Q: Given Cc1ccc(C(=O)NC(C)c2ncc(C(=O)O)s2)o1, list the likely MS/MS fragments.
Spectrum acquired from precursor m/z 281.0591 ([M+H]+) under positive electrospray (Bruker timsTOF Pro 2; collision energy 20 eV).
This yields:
intense, >30% at m/z 109.029 [C6H5O2+], 126.056 [C6H8NO2+], 156.012 [C6H6NO2S+].
moderate, 5-30% at m/z 281.060 [C12H13N2O4S+].
faint, <5% at m/z 127.032 [C5H7N2S+], 152.071 [C8H10NO2+], 155.028 [C6H7N2OS+], 199.019 [C7H7N2O3S+].
